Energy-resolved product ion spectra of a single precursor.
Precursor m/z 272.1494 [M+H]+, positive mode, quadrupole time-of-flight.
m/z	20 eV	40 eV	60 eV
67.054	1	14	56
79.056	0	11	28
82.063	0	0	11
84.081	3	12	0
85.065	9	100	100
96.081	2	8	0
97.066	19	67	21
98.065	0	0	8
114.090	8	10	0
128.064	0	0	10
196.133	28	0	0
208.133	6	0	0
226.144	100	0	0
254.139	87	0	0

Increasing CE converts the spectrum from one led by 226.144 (C12H20NO3+) to one led by 85.065 (C5H9O+).
Question: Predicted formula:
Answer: C13H21NO5
Question: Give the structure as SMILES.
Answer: O=C(NCC1(C(=O)O)CCOCC1)C1CCCCO1
